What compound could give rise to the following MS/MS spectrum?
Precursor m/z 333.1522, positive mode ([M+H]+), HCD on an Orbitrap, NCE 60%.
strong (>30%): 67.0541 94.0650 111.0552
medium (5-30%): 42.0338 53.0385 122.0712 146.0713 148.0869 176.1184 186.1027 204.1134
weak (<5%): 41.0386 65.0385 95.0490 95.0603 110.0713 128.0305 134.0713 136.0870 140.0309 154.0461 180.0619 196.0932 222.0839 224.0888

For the [M+H]+ case the neutral comes to 333.1522 - 1.0073 = 332.1449 Da.
27 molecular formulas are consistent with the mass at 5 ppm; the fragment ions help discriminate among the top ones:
C17H18F2N4O +0.2 ppm, 100%
C12H24N6OS2 -1.1 ppm, 87%
C12H16N10O2 -2.5 ppm, 99%
C14H19F3N4O2 -3.3 ppm, 96%
C13H25N4O2PS +4.0 ppm, 93%
No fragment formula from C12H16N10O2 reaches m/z 128.0305, yet C17H18F2N4O explains it as C6H4F2N+.
C17H18F2N4O explains the most fragment signal, so it is taken as the formula (+0.2 ppm, 10 rings plus double bonds).
Fragment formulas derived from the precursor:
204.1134 C11H14N3O+, loss of C6H5F2N
176.1184 C10H14N3+, loss of C7H5F2NO
148.0869 C8H10N3+, loss of C9H9F2NO
94.0650 C6H8N+, loss of C11H11F2N3O
67.0541 C5H7+, loss of C12H12F2N4O
Which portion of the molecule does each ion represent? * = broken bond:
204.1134 *C(=O)C1CCCN(c2ccc(C)nn2)C1
176.1184 *C1CCCN(c2ccc(C)nn2)C1
With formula C17H18F2N4O, the structure that explains the spectrum is Cc1ccc(N2CCCC(C(=O)Nc3ccc(F)cc3F)C2)nn1.
